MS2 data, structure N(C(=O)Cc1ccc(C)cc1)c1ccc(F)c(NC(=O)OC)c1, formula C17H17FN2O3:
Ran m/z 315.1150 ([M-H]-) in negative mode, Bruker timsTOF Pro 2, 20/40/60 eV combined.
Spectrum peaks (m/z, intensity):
105.070:36 105.073:26 131.051:394 151.031:195 177.010:437 209.037:514 263.083:223 283.090:999 315.115:470
CCS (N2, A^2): 182.1
